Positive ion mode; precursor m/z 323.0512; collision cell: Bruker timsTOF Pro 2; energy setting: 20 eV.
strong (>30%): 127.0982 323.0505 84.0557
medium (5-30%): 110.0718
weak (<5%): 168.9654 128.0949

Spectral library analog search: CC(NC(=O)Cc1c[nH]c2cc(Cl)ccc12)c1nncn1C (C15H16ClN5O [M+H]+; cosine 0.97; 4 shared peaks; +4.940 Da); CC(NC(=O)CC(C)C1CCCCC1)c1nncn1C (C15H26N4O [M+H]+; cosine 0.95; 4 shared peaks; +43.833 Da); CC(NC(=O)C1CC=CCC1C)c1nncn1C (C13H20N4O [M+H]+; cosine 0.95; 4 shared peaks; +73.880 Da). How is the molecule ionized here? [M+H]+. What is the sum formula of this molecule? C13H15BrN4O. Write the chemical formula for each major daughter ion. 127.0982 C5H11N4+, 110.0718 C5H8N3+, 84.0557 C3H6N3+. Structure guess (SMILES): CC(NC(=O)Cc1cccc(Br)c1)c1nncn1C.
